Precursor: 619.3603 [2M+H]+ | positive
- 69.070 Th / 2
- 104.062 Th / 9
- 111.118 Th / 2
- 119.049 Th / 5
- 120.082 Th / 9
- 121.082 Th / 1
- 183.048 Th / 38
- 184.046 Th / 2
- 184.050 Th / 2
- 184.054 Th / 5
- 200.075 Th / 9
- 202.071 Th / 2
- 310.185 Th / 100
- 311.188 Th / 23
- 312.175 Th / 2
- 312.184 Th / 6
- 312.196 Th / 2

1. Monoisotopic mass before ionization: 309.1763
2. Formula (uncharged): C17H27NO2S
3. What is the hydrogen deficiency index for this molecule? 5
4. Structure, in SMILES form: c1(CS(C)(=O)=O)ccc(CNC2CCC(C)C(C)C2)cc1
5. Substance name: N-{[4-(methanesulfonylmethyl)phenyl]methyl}-3,4-dimethylcyclohexan-1-amine
6. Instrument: Bruker timsTOF Pro 2
7. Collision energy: stepped 20/40/60 eV
8. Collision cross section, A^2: 242.2
